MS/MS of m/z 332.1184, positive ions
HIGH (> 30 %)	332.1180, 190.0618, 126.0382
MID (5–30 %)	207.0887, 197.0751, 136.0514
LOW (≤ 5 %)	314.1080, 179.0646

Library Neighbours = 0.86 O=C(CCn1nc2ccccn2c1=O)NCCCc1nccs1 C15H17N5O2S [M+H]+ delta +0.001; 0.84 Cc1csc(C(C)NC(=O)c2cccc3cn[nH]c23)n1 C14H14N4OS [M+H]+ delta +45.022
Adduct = [M+H]+
Formula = C15H17N5O2S
Groups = amide, pyridine, thiazole
Smiles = Cc1csc(CCNC(=O)CCn2nc3ccccn3c2=O)n1
Name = N-[2-(4-methyl-1,3-thiazol-2-yl)ethyl]-3-{3-oxo-2H,3H-[1,2,4]triazolo[4,3-a]pyridin-2-yl}propanamide
Instrument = Bruker timsTOF Pro 2
Collision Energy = 20 eV
Ccs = 169.4
